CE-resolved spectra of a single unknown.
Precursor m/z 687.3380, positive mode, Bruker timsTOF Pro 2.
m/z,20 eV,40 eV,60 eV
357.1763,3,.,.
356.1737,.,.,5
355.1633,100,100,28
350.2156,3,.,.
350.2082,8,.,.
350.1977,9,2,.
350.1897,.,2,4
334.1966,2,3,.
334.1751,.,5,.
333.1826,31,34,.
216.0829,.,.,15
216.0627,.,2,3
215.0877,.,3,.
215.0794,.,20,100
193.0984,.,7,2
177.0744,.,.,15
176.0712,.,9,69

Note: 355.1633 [C18H24N2NaO4+] is the top peak at low CE, replaced by 215.0794 [C10H12N2NaO2+] once the energy is high.
Q: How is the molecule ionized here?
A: [2M+Na]+
Q: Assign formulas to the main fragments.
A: 355.1633 C18H24N2NaO4+, 215.0794 C10H12N2NaO2+, 176.0712 C10H10NO2+
Q: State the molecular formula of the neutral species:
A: C18H24N2O4
Q: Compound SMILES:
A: CC(=O)Nc1cccc(C(=O)NC2(CC(=O)O)CCCCC2)c1C
